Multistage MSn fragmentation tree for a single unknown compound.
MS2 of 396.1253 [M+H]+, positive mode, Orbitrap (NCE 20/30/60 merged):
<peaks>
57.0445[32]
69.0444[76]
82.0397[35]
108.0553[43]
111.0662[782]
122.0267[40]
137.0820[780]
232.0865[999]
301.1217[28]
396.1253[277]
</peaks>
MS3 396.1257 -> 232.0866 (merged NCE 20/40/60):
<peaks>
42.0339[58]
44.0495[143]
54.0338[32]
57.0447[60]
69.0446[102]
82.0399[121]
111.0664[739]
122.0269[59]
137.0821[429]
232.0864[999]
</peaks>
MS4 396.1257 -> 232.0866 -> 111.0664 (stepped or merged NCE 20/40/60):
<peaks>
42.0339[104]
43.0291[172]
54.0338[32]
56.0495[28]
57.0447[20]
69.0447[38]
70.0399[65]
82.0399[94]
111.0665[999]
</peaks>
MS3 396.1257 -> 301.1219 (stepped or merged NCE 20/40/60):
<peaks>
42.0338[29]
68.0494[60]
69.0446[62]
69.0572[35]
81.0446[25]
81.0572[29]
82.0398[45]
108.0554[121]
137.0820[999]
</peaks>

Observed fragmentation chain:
C17H23ClN5O2S+ -(C10H9Cl)-> C7H14N5O2S+ -(C3H7NO2S)-> C4H7N4+
C17H23ClN5O2S+ -(CH5NO2S)-> C16H18ClN4+
Candidate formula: C17H22ClN5O2S
Structure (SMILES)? CC(NS(C)(=O)=O)c1nnc(N2CC=C(c3cccc(Cl)c3)CC2)n1C
